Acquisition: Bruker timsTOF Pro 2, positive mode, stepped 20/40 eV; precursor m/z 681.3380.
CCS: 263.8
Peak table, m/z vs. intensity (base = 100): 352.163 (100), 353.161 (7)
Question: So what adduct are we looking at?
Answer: [2M+Na]+
Question: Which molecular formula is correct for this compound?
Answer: C18H23N3O3
Question: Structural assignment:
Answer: CCn1nc(C(C)C)cc1C(=O)N1CCOc2ccc(OC)cc21
Question: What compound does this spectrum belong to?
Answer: 4-[1-ethyl-3-(propan-2-yl)-1H-pyrazole-5-carbonyl]-6-methoxy-3,4-dihydro-2H-1,4-benzoxazine
